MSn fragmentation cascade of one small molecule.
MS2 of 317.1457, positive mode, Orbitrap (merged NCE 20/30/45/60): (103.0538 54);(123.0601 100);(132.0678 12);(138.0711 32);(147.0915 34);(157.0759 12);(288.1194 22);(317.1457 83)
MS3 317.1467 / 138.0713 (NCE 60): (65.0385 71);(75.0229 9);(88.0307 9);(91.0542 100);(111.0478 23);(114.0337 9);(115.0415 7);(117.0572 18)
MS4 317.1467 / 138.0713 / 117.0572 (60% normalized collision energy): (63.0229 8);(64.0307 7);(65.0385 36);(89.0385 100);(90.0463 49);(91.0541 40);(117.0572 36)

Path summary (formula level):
C18H19F2N2O+, minus C10H10FNO gives C8H9FN+, minus FH2 gives C8H7N+
{"adduct": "[M+H]+", "formula": "C18H18F2N2O", "smiles": "CC(C(=O)Nc1ccc2c(c1F)CCNC2)c1ccccc1F"}
